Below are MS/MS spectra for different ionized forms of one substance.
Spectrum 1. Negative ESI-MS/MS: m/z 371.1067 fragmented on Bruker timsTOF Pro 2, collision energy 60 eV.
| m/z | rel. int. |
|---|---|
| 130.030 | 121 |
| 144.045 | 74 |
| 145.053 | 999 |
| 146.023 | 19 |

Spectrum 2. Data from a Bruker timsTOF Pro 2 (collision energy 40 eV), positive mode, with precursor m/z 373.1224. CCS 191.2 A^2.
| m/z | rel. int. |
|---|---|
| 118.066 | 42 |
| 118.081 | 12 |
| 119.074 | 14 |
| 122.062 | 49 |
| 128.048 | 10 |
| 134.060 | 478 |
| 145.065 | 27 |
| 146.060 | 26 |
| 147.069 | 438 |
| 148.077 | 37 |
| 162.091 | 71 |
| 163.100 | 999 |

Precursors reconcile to 372.1140 from 371.1067 as [M-H]-; 372.1151 from 373.1224 as [M+H]+.
FORMULA: C19H20N2O4S
FRAGMENTS: from the [M+H]+ precursor, 163.100 C10H13NO+; 162.091 C10H12NO+; 147.069 C9H9NO+; 134.060 C8H8NO+; 118.066 C8H8N+
SMILES: Cc1ccc2c(c1)N(S(=O)(=O)c1ccc3c(c1)CC(=O)N3C)CC(C)O2
